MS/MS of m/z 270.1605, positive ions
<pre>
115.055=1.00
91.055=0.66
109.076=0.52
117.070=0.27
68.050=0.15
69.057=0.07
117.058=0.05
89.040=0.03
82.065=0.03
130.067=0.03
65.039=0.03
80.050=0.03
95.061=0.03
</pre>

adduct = [M+H]+
neutral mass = 269.1528
formula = C16H19N3O
precursor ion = C16H20N3O+
fragments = 115.055 C9H7+; 109.076 C6H9N2+; 91.055 C7H7+
smiles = Cc1n[nH]c(C)c1CC(=O)N1Cc2ccccc2C1C
instrument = Bruker timsTOF Pro 2
collision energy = 60 eV
ccs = 172.2
